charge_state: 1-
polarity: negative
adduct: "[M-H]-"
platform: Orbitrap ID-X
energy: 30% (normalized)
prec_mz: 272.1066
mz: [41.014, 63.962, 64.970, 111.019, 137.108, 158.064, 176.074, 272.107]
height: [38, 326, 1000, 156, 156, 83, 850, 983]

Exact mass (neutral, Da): 273.1147. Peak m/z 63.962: O2S-. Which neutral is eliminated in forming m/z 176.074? C4H4N2O. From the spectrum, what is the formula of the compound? C11H19N3O3S. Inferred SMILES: Cc1onc(N)c1S(=O)(=O)NC1CCCC1(C)C. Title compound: 3-amino-N-(2,2-dimethylcyclopentyl)-5-methyl-1,2-oxazole-4-sulfonamide.
